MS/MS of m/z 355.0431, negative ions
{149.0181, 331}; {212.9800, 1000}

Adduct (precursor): [M-H]-
What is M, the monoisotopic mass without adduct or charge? 356.0501
Formulas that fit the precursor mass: C10H12F4N6S2 (+0.8 ppm), C14H16N2O5S2 (+0.9 ppm), C16H18FO2PS2 (+9.5 ppm); 152 CHNOPSFCl formulas within 10 ppm
What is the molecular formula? C14H16N2O5S2
What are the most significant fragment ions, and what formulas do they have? 212.9800 C7H5N2O2S2-
Report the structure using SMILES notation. c12ccsc1cc(S(=O)(=O)NCC1(C(=O)O)CCOCC1)cn2
Which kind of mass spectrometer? Bruker timsTOF Pro 2
Energy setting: 40 eV
Collision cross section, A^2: 176.8
